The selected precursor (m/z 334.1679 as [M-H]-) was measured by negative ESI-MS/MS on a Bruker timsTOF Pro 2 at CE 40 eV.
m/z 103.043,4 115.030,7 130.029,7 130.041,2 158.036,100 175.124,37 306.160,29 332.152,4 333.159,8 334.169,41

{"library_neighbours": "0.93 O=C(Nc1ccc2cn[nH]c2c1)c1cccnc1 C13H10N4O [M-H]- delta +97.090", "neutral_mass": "335.1746", "candidate_formulas": "C19H21N5O (+1.7 ppm), C11H22F5N5O (+2.2 ppm), C17H31Cl2NO (-9.2 ppm); 28 CHNOPSFCl formulas within 10 ppm", "formula": "C19H21N5O", "fragments": "175.124 C11H15N2-, 158.036 C8H4N3O-, 115.030 C7H3N2-", "rdbe": "12", "smiles": "CC1CCN(c2ccc(C(=O)Nc3ccc4[nH]ncc4c3)cn2)CC1", "name": "N-(1H-indazol-5-yl)-6-(4-methylpiperidin-1-yl)pyridine-3-carboxamide"}
